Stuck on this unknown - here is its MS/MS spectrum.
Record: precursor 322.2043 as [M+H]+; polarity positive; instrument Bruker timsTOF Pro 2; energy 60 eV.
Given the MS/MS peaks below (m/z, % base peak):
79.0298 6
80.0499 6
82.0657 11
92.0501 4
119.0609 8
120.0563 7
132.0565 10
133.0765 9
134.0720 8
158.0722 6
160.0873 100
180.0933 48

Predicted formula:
C16H24FN5O
Tentative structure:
CN(CC(=O)NCC1CC1)CC1CC(F)CN1c1ccncn1
